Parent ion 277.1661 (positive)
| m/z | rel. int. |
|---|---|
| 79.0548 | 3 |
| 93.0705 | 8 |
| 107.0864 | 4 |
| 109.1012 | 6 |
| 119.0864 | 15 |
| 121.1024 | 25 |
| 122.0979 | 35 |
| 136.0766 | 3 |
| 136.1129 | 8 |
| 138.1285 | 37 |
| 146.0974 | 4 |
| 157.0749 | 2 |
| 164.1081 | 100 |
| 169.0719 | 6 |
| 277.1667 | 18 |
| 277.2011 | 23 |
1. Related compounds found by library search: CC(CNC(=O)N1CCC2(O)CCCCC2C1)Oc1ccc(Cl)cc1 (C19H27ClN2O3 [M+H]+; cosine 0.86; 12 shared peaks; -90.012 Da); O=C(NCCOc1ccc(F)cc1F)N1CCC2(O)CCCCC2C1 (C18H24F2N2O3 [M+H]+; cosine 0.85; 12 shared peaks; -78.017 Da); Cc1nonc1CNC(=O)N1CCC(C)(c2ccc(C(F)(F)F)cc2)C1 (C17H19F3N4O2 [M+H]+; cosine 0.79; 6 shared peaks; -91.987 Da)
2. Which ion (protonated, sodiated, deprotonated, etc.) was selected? [M+H-H2O]+
3. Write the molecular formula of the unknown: C14H22N4O3
4. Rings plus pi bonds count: 6
5. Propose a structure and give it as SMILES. Cc1nonc1CNC(=O)N1CCC2(O)CCCCC2C1
6. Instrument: Bruker timsTOF Pro 2
7. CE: 20 eV
8. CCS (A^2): 168.8
